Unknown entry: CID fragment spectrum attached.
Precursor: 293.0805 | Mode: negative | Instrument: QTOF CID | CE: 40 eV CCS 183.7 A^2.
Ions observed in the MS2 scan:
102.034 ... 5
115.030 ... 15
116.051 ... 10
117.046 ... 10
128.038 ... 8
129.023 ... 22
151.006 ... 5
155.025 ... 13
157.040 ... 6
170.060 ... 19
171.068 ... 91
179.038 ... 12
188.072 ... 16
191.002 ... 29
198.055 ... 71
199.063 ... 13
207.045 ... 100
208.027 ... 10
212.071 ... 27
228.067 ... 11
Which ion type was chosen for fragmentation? [M-H]-. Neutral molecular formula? C13H15ClN4O2. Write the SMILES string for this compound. Cc1nc(-c2ccc(NC(=O)COCC)cc2Cl)n[nH]1.
